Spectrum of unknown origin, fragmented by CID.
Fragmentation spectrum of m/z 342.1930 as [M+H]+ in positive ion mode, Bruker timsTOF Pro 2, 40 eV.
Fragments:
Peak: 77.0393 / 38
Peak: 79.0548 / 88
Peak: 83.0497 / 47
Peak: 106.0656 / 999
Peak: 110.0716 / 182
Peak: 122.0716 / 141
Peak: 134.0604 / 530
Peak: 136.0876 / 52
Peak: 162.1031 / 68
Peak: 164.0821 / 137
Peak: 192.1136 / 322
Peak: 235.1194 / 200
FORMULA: C18H23N5O2
NAME: 1-cyclopropyl-N-[(3S,4S)-3-[(2-methylpyrimidin-4-yl)amino]oxan-4-yl]-1H-pyrrole-2-carboxamide
SMILES: c1(NC2COCCC2NC(=O)c2cccn2C2CC2)ccnc(C)n1
